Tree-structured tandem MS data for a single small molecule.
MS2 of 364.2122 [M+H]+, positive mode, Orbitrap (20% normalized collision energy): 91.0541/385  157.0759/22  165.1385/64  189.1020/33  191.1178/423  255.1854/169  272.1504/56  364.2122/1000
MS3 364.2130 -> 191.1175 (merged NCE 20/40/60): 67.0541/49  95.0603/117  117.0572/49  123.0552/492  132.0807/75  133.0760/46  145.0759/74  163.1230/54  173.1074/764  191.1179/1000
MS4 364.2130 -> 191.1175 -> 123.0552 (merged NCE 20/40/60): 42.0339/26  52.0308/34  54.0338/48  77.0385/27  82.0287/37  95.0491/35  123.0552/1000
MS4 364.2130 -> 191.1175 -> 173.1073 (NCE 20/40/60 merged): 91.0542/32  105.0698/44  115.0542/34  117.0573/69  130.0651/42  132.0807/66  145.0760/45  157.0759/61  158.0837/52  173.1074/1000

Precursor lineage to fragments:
C21H26N5O+ -(C10H11N3)-> C11H15N2O+ -(C5H8)-> C6H7N2O+
C21H26N5O+ -(C10H11N3)-> C11H15N2O+ -(H2O)-> C11H13N2+
Determine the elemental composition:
C21H25N5O
Best-matching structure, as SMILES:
C1CCCC(c2nn(C)cc2C(=O)Nc2cnn(Cc3ccccc3)c2)C1
